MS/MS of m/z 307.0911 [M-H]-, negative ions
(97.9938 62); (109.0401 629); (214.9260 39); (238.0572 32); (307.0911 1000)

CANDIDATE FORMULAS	C18H16N2OS (+0.1 ppm), C14H19ClF2O3 (-2.3 ppm), C9H16F4N2O5 (-3.8 ppm); 22 CHNOPSFCl formulas within 5 ppm
FORMULA	C18H16N2OS
PRECURSOR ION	C18H15N2OS-
FRAGMENTS	238.0572 C14H10N2S-, 97.9938 C3H2N2S-
SMILES	O=C(Nc1ncc(Cc2cccc3ccccc23)s1)C1CC1
INSTRUMENT	Orbitrap ID-X
COLLISION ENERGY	stepped or merged NCE 20/45/60
